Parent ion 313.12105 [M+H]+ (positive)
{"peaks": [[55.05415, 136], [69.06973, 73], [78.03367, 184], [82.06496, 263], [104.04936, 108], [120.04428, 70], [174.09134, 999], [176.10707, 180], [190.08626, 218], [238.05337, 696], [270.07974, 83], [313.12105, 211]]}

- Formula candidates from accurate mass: C7H15ClF2N10 (0.0 ppm), C12H22F2N2OS2 (-1.2 ppm), C14H20N2O4S (-1.9 ppm), C20H15F3 (+3.8 ppm); 25 CHNOPSFCl formulas within 5 ppm
- Give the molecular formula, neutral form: C14H20N2O4S
- Annotate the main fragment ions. 270.07974 C12H16NO4S+; 238.05337 C11H12NO3S+; 176.10707 C11H14NO+; 174.09134 C11H12NO+; 104.04936 C7H6N+; 82.06496 C5H8N+; 78.03367 C5H4N+; 55.05415 C4H7+
- Identify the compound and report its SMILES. COCCNS(=O)(=O)c1ccc(N2CCCCC2=O)cc1
- Instrument: Orbitrap ID-X, MSn scans merged into one pseudo-MS2
- Energy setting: stepped or merged NCE 20/30/40/45/60
